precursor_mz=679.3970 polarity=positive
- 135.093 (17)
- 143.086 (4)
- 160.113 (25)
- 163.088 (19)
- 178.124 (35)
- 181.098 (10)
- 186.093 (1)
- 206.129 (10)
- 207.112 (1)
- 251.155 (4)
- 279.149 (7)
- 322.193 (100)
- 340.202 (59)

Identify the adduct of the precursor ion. [2M+H]+
Mass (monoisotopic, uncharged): 339.1947
Determine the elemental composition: C20H25N3O2
Major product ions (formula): 340.202 C20H26N3O2+; 322.193 C20H24N3O+; 178.124 C11H16NO+
Index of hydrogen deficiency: 10
Does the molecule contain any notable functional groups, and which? amide, benzene ring, morpholine, pyrazole
Structural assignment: CC1(c2ccccc2)CN(C(=O)Cc2n[nH]c3c2CCCC3)CCO1
Instrument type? Bruker timsTOF Pro 2
Collision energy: 60 eV
Collision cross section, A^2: 255.3
